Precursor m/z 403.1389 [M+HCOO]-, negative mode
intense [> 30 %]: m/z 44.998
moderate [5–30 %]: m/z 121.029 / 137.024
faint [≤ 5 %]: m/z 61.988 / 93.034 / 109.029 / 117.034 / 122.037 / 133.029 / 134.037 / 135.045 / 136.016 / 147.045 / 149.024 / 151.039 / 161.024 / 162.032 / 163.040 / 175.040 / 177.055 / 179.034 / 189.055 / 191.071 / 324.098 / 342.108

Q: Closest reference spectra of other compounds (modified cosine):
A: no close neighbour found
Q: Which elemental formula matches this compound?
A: C20H22O6
Q: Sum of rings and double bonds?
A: 10
Q: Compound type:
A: Lignans, neolignans and related compounds > Furanoid lignans
Q: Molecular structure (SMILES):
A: COc1ccc(C2OCC3C(c4ccc(OC)c(O)c4)OCC23)cc1O
Q: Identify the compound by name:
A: Clemaphenol A
Q: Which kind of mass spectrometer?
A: Orbitrap ID-X
Q: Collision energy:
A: NCE 60%
